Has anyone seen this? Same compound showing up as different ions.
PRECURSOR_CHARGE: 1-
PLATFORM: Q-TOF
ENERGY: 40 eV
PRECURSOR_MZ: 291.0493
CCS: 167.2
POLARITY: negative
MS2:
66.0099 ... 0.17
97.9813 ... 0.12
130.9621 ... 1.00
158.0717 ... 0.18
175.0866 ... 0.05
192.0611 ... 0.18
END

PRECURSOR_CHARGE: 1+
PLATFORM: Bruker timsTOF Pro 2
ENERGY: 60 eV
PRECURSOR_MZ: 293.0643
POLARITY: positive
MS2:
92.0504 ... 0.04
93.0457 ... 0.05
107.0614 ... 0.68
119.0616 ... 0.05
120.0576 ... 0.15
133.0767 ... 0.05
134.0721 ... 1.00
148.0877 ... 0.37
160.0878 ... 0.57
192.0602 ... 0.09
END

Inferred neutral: 292.0566 from 291.0493 as [M-H]-, 292.0570 from 293.0643 as [M+H]+
- What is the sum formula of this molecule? C11H12N6S2
- Which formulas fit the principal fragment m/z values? from the [M+H]+ precursor, 192.0602 C9H10N3S+; 160.0878 C9H10N3+; 148.0877 C8H10N3+; 134.0721 C7H8N3+
- Structure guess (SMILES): Cc1cc(C)n2cc(CSc3nnc(N)s3)nc2n1
